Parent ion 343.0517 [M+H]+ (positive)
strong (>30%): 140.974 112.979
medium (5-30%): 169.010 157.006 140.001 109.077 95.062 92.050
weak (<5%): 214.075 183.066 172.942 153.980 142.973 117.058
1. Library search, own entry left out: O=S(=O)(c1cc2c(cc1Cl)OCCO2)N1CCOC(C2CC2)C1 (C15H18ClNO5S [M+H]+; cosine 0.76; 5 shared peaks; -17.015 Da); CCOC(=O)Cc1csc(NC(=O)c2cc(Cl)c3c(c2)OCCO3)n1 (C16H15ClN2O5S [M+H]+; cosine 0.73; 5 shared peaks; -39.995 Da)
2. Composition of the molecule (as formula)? C14H15ClN2O4S
3. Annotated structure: O1CCOc2cc(S(=O)(=O)NC3(C#N)CC3(C)C)c(Cl)cc21
4. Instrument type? Bruker timsTOF Pro 2
5. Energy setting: 60 eV
6. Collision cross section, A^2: 250.6
